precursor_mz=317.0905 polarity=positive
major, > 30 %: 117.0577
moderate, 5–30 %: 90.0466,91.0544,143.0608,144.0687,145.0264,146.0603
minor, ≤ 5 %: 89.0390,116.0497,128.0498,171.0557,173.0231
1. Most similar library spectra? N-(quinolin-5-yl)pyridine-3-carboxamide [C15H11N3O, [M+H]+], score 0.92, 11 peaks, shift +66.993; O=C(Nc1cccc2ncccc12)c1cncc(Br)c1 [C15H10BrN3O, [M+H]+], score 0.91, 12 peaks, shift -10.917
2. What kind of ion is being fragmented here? [M+H]+
3. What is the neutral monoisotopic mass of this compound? 316.0823
4. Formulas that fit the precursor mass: C13H17ClN2O5 (+2.0 ppm), C17H11F3N2O (+2.8 ppm), C12H18ClN4O2P (-7.5 ppm), C16H13FN2O4 (-8.6 ppm); 66 CHNOPSFCl formulas within 10 ppm
5. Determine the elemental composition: C17H11F3N2O
6. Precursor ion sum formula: C17H12F3N2O+
7. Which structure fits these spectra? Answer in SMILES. c1ccc(C(=O)Nc2cccc3cnccc23)cc1C(F)(F)F
8. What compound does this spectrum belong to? N-(isoquinolin-5-yl)-3-(trifluoromethyl)benzamide
9. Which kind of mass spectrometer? Bruker timsTOF Pro 2
10. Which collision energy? 60 eV
11. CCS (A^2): 176.6
